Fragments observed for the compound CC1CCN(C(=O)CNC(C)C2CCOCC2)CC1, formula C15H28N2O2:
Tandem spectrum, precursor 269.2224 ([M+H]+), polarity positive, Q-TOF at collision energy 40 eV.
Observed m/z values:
69.0701  6
81.0702  6
93.0698  6
95.0860  18
98.0967  5
100.1126  100
111.0808  43
112.1123  5
113.0965  8
142.1230  33
157.1341  13
CCS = 171.1
